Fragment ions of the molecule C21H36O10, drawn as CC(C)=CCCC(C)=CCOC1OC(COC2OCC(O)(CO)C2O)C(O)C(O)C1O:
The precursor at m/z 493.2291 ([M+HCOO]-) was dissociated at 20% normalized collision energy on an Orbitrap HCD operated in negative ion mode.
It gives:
high (> 30 %)	149.0449 [C5H9O5-], 447.2215 [C21H35O10-]
mid (5–30 %)	59.0134 [C2H3O2-], 71.0133 [C3H3O2-], 89.0239 [C3H5O3-], 101.0239 [C4H5O3-], 131.0344 [C5H7O4-], 179.0554 [C6H11O6-], 191.0551 [C7H11O6-]
low (≤ 5 %)	113.0240 [C5H5O3-], 119.0345 [C4H7O4-], 143.0344 [C6H7O4-], 161.0450 [C6H9O5-], 251.0758 [C9H15O8-]
